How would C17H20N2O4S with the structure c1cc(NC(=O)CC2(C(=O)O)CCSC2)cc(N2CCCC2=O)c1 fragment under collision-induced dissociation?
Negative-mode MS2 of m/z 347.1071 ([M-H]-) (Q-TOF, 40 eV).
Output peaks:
81.0344|11
93.0345|8
171.0124|4
175.0877|100
201.0673|10
254.1061|4
257.1294|6
269.1298|52
Ion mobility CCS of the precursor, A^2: 188.6
